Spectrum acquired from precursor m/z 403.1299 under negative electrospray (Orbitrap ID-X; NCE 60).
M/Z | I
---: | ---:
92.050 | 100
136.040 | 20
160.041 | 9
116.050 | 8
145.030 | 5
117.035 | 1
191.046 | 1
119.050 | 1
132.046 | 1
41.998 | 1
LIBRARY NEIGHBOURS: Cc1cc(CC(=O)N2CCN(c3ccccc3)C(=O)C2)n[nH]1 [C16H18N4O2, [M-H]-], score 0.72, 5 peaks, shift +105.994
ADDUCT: [M-H]-
CANDIDATE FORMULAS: C23H20N2O5 (-0.1 ppm), C15H22ClFN6O4 (-0.8 ppm), C26H25ClS (+1.6 ppm), C24H16N6O (-3.4 ppm); 84 CHNOPSFCl formulas within 5 ppm
FORMULA: C23H20N2O5
FRAGMENTS: 160.041 C9H6NO2-; 145.030 C9H5O2-; 136.040 C7H6NO2-; 116.050 C8H6N-; 92.050 C6H6N-
CLASS: Organic acids and derivatives > Carboxylic acids and derivatives > Amino acids, peptides, and analogues
SMILES: O=C(O)c1ccc(NC(=O)C(Cc2ccc(O)cc2)NC(=O)c2ccccc2)cc1
NAME: bentiromide
